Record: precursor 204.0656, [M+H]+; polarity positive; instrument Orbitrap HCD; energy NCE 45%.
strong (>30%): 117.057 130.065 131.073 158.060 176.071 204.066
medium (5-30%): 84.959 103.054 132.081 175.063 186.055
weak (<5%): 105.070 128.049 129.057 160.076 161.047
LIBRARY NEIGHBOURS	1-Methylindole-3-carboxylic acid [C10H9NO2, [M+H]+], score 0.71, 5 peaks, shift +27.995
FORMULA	C11H9NO3
SMILES	Cc1nc(-c2ccco2)ccc1C(=O)O
